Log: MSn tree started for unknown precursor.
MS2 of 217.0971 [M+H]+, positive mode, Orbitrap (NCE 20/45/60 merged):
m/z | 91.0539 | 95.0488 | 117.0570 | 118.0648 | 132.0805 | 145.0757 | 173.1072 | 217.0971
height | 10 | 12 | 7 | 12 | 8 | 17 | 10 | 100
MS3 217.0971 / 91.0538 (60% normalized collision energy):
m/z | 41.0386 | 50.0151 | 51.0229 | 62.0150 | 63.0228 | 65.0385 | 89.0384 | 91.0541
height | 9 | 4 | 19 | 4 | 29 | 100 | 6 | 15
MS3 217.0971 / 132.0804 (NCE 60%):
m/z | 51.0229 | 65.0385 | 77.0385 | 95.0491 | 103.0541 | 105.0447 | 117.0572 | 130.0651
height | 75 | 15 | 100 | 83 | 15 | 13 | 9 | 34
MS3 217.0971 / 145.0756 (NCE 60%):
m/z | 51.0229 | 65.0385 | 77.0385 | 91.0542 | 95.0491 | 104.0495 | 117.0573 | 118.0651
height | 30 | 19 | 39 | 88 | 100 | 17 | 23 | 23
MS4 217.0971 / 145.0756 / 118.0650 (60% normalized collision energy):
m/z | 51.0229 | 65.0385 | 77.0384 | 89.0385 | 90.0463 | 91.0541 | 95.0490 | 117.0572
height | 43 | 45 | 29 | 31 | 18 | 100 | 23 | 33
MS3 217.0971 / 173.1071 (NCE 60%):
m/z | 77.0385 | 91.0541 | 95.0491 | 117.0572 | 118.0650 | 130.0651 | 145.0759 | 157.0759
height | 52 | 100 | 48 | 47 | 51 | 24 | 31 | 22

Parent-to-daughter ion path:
C12H13N2O2+, minus C3H4O2 gives C9H9N2+, minus CHN gives C8H8N+
C12H13N2O2+, minus CO2 gives C11H13N2+
1. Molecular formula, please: C12H12N2O2
2. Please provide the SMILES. CCc1c(C(=O)O)cnn1-c1ccccc1
3. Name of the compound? 5-ethyl-1-phenyl-1H-pyrazole-4-carboxylic acid
